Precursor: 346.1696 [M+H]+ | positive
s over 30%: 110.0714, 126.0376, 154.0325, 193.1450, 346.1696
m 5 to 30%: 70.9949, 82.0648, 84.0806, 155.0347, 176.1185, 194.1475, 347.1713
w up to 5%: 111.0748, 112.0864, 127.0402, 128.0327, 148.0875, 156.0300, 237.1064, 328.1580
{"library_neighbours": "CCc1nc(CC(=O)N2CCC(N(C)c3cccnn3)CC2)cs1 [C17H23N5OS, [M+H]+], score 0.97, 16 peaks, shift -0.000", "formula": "C17H23N5OS", "smiles": "CCc1nc(CC(=O)N2CCC(Nc3ccc(C)nn3)CC2)cs1", "instrument": "Bruker timsTOF Pro 2", "collision_energy": "stepped 20/40/60 eV", "ccs": "175.4"}
